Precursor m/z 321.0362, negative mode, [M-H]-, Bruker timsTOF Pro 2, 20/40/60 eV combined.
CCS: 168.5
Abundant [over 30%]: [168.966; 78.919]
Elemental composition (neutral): C13H15BrN4O. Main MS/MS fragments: 168.966 C7H6Br-; 78.919 Br-. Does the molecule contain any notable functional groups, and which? amide, benzene ring, aryl bromide. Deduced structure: Cc1nnc(CNC(=O)Cc2cccc(Br)c2)n1C. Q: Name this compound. 2-(3-bromophenyl)-N-[(4,5-dimethyl-4H-1,2,4-triazol-3-yl)methyl]acetamide.
